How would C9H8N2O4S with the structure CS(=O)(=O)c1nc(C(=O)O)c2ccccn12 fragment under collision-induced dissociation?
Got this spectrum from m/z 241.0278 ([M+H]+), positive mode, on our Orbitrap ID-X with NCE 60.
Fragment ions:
- M, 5 to 30%: 62.9899 [CH3OS+]; 81.0335; 91.0416; 96.0444; 104.0495; 119.0367; 131.0604; 144.0319 [C8H4N2O+]; 162.0425 [C8H6N2O2+]; 163.0503 [C8H7N2O2+]; 223.0174 [C9H7N2O3S+]
- S, over 30%: 78.9848 [CH3O2S+]; 90.0338; 104.0369; 105.0448; 116.0369 [C7H4N2+]; 117.0448 [C7H5N2+]; 134.0475 [C7H6N2O+]; 135.0553 [C7H7N2O+]; 145.0397 [C8H5N2O+]
